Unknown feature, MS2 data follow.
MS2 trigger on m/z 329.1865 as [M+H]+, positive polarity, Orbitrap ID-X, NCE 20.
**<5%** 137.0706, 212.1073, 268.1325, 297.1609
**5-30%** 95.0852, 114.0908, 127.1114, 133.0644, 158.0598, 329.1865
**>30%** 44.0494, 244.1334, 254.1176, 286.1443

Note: [M+H]+ assumed; M = 329.1865 - 1.0073 = 328.1792 Da.
Within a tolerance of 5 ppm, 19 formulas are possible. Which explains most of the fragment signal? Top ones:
C12H24N8OS -0.5 ppm, 94%
C10H26FN6O3P +1.3 ppm, 91%
C19H24N2O3 +1.6 ppm, 100%
C9H22F2N8O3 +2.8 ppm, 94%
C14H25ClN6O +4.2 ppm, 94%
Second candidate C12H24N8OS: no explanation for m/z 212.1073. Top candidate C19H24N2O3: C14H14NO+.
Top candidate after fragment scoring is C19H24N2O3 at +1.6 ppm with RDBE 9.
Product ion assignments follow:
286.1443 C17H20NO3+, loss of C2H5N
254.1176 C16H16NO2+, loss of C3H9NO
244.1334 C15H18NO2+, loss of C4H7NO
158.0598 C10H8NO+, loss of C9H17NO2
133.0644 C9H9O+, loss of C10H16N2O2
95.0852 C7H11+, loss of C12H14N2O3
44.0494 C2H6N+, loss of C17H19NO3
Product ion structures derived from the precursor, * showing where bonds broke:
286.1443 *CC(=O)Nc1ccc(Oc2ccc(CCOC)cc2)cc1
244.1334 *Nc1ccc(Oc2ccc(CCOC)cc2)cc1
158.0598 *c1ccc(NC(=O)CC(*)C)cc1
133.0644 *c1ccc(CCOC)cc1
ID: COCCc1ccc(Oc2ccc(NC(=O)CC(C)N)cc2)cc1  FORMULA: C19H24N2O3
